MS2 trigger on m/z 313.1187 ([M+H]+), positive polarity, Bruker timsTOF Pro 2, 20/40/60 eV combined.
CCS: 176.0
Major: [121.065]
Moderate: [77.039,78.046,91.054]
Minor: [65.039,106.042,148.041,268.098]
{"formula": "C17H16N2O4", "groups": "amide; methoxy; benzene ring", "smiles": "COc1cccc(CNC(=O)Cn2c(=O)oc3ccccc32)c1"}
